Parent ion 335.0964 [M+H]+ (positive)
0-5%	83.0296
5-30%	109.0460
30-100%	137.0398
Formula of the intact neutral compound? C17H16ClFN2O2. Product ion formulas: 137.0398 C8H6FO+, 109.0460 C7H6F+. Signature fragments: 109.0460 = fluorobenzyl. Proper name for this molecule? 2-(3-chlorophenyl)-2-[(5-fluoro-2-methylphenyl)formamido]propanamide. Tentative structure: Cc1ccc(F)cc1C(=O)NC(C)(C(N)=O)c1cccc(Cl)c1. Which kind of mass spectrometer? Bruker timsTOF Pro 2. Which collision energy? 40 eV. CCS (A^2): 248.0.
